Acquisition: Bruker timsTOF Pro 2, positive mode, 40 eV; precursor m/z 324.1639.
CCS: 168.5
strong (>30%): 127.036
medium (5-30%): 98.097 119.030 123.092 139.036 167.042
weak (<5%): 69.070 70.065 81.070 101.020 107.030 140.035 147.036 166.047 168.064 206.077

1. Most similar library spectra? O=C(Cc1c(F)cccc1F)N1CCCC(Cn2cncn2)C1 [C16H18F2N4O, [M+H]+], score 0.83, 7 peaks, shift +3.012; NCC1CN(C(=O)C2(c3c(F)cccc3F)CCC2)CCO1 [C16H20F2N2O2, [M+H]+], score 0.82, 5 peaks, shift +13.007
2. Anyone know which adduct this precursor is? [M+H]+
3. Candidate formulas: C10H25N7OS2 (+1.3 ppm), C15H19F2N5O (+2.7 ppm), C17H25NO3S (+3.4 ppm); 25 CHNOPSFCl formulas within 10 ppm
4. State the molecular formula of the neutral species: C15H19F2N5O
5. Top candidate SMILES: COC1CCN(c2nnnn2Cc2cc(F)ccc2F)CC1C
